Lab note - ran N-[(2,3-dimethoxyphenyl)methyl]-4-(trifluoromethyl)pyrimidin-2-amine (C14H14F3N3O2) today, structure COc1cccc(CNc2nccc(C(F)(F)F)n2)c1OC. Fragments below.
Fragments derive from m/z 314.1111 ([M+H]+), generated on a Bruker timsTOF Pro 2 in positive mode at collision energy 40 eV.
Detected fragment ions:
> 30 %: 136.053. 5–30 %: 91.054 [C7H7+] / 135.045 [C8H7O2+] / 151.076 [C9H11O2+] / 176.044 [C6H5F3N3+]. ≤ 5 %: 77.039 / 121.065 / 123.081 [C8H11O+].
CCS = 166.1
